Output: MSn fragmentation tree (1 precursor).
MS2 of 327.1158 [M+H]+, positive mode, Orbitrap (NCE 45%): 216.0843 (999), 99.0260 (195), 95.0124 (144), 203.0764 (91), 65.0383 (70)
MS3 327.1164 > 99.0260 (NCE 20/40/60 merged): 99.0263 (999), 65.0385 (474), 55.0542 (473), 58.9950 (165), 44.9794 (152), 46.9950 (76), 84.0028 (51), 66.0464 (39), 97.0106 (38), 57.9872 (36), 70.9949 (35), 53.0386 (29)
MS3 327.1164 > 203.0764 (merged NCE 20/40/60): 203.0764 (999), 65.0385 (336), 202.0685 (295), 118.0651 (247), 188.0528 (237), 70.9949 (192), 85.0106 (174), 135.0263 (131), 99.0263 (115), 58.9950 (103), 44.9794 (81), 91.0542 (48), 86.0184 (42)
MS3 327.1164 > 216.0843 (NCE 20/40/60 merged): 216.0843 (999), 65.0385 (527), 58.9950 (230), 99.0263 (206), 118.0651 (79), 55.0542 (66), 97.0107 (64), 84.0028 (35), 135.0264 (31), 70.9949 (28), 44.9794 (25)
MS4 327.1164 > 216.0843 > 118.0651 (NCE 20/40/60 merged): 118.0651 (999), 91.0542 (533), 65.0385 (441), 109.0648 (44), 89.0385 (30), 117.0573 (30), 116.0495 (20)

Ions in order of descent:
C18H19N2O2S+ -(C6H6NO2)-> C12H13NS+
C18H19N2O2S+ -(C5H5NO2)-> C13H14NS+
formula	C18H18N2O2S
smiles	Cc1cccc(-c2nc(C)c(CCNC(=O)c3ccco3)s2)c1
